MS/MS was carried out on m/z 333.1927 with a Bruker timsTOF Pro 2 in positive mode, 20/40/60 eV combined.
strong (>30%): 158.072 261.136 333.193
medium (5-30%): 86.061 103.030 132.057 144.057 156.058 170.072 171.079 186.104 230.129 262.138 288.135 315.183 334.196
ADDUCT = [M+H]+
NEUTRAL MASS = 332.1848
PRECURSOR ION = C17H25N4O3+
FRAGMENTS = 315.183 C17H23N4O2+; 261.136 C13H17N4O2+; 230.129 C13H16N3O+; 186.104 C11H12N3+; 158.072 C9H8N3+
NEUTRAL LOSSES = H2O (water) to 315.183
FORMULA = C17H24N4O3
RDBE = 8
GROUPS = amide; aniline nitrogen; nitrile; pyridine; morpholine
SMILES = CN(C)C(=O)COCC1CN(c2cc(C#N)ccn2)CC(C)(C)O1
